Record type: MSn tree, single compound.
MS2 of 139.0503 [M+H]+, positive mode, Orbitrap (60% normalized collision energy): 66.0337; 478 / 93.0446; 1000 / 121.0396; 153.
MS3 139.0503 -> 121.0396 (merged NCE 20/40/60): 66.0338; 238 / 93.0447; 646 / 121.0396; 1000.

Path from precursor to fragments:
C6H7N2O2+ -(H2O)-> C6H5N2O+
Based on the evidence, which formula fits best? C6H6N2O2. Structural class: Azoles / Imidazoles. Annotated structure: O=C(O)C=Cc1cnc[nH]1. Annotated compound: urocanic acid. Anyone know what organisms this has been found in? Homo sapiens.
